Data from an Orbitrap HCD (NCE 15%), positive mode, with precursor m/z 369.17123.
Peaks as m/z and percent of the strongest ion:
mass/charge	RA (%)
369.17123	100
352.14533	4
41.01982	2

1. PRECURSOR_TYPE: [M+H]+
2. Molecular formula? C23H20N4O
3. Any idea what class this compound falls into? Organoheterocyclic compounds > Quinolines and derivatives > Quinoline carboxamides
4. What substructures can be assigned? amide, aniline nitrogen, benzene ring, pyridine
5. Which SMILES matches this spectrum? Cc1ccc(Nc2c(C(N)=O)cnc3cc(-c4ccncc4)ccc23)cc1C
6. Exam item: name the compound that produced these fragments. cFMS Receptor Inhibitor II
